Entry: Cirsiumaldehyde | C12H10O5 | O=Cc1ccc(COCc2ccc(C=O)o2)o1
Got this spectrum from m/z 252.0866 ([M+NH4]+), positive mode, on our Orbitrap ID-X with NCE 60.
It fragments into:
M (5–30 %) at m/z 53.0384 [C4H5+].
S (> 30 %) at m/z 81.0332 [C5H5O+]	109.0281 [C6H5O2+].
